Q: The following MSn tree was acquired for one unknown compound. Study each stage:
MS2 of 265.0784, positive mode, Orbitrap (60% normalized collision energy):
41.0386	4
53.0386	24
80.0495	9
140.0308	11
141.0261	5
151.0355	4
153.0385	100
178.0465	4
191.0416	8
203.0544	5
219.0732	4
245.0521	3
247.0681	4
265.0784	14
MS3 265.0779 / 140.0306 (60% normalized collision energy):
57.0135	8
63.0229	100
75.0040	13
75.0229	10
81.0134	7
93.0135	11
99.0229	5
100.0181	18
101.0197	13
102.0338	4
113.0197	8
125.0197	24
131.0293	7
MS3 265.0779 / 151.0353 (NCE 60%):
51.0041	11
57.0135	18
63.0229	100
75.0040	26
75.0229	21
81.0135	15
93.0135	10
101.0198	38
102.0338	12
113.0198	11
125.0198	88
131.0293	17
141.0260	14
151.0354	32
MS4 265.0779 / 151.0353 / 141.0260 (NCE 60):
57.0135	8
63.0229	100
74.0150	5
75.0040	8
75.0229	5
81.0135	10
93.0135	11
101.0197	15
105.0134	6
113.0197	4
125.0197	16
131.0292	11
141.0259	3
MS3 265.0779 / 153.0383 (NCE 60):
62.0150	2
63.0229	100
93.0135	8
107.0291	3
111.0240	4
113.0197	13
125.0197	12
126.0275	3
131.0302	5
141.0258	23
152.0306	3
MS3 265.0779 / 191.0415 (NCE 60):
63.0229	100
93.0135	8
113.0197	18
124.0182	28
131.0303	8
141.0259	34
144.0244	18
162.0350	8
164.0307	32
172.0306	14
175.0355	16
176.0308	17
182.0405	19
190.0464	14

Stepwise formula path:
C13H11F2N2O2+, minus C3H6O2 gives C10H5F2N2+
{"adduct": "[M+H]+", "formula": "C13H10F2N2O2", "smiles": "O=C(O)c1nn(-c2cccc(F)c2F)c2c1CCC2"}
